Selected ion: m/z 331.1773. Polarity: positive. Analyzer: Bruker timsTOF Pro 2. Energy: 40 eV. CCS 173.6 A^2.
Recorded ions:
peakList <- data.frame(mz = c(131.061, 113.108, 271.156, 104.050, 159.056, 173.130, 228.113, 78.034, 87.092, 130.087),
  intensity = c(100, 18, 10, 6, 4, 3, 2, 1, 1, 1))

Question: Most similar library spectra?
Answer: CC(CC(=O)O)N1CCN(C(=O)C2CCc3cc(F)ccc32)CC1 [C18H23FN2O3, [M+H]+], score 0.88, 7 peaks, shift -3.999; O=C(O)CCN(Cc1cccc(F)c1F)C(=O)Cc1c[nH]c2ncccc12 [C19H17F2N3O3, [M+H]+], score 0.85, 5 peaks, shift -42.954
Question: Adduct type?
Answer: [M+H]+
Question: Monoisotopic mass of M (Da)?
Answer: 330.1692
Question: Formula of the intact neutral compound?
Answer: C17H22N4O3
Question: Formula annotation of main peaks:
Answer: 271.156 C15H19N4O+, 131.061 C8H7N2+, 113.108 C6H13N2+
Question: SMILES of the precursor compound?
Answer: CC(CC(=O)O)N1CCN(C(=O)Cc2cnn3ccccc23)CC1
